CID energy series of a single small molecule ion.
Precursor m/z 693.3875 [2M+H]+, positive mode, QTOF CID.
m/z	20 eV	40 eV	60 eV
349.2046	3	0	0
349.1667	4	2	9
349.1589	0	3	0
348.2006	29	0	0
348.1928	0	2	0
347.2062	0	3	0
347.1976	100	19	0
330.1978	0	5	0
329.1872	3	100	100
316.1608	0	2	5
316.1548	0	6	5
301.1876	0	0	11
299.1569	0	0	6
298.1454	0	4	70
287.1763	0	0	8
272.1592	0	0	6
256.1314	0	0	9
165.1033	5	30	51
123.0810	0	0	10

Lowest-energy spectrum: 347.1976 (C19H27N2O4+) on top. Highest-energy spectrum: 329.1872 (C19H25N2O3+) on top.
Q: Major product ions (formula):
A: 347.1976 C19H27N2O4+, 329.1872 C19H25N2O3+, 298.1454 C18H20NO3+, 165.1033 C9H13N2O+
Q: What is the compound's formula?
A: C19H26N2O4
Q: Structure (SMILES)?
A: N(C)C(=O)c1ccc(C)c(NC(=O)CC2(CC(=O)O)CCCCC2)c1
